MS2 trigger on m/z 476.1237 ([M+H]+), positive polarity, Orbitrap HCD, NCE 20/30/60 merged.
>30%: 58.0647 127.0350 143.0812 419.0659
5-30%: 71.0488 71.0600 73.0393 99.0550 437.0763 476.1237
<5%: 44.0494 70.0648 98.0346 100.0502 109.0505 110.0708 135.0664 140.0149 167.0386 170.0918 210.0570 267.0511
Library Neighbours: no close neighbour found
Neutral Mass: 475.1160
Candidate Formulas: C23H23ClF5NS (+0.9 ppm), C18H23F2N5O4S2 (+1.0 ppm), C18H27Cl2F3N3O2P (-1.2 ppm), C16H27Cl2F4NO6 (+2.7 ppm); 182 CHNOPSFCl formulas within 5 ppm
Formula: C18H23F2N5O4S2
Fragments: 419.0659 C15H17F2N4O4S2+; 127.0350 C7H5F2+; 58.0647 C3H8N+
Class: Aryl thioethers
Groups: alcohol, sulfonamide, thioether, benzene ring, pyrimidine, aryl fluoride
Smiles: CC(Nc1cc(NS(=O)(=O)N2CCC2)nc(SCc2cccc(F)c2F)n1)C(O)CO
